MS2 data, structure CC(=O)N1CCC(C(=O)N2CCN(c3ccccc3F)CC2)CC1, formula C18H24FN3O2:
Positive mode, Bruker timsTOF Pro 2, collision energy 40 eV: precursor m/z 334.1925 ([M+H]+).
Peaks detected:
TALL: 84.0820 [C5H10N+] / 112.0766 [C6H10NO+] / 181.1144 [C10H14FN2+]
MEDIUM: 126.0922 [C7H12NO+] / 138.0722 [C8H9FN+]
SHORT: 94.0664 / 179.0987 [C10H12FN2+]
